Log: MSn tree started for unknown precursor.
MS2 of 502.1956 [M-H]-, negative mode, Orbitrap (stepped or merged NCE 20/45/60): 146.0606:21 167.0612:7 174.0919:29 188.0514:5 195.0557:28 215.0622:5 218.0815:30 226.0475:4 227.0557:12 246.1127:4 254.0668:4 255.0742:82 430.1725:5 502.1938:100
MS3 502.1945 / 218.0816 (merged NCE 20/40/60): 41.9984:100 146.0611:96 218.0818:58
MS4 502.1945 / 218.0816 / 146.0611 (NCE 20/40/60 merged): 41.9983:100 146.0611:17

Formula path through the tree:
C26H27F3N3O4-, minus C14H15F3N2O gives C12H12NO3-, minus C3H4O2 gives C9H8NO-
Formula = C26H28F3N3O4
Smiles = Cc1cc(OC(CCC)c2ccc(C(=O)NCCC(=O)O)cc2)cc(C)c1-n1cc(C(F)(F)F)cn1
Name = glucagon receptor antagonists-4
